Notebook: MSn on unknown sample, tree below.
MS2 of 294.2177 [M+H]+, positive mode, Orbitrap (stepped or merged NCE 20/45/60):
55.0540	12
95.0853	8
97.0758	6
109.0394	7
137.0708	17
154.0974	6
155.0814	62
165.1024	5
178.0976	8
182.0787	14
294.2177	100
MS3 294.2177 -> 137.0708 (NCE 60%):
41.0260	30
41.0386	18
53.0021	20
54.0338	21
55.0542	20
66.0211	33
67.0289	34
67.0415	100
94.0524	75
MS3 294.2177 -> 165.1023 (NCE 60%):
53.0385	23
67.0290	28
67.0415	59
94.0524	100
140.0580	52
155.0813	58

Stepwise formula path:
C16H28N3O2+ -(C9H19NO)-> C7H9N2O+
C16H28N3O2+ -(C7H15NO)-> C9H13N2O+
- Predicted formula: C16H27N3O2
- Can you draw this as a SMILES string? CCn1nc(C(C)C)cc1C(=O)NC1CCOC(C)(C)C1
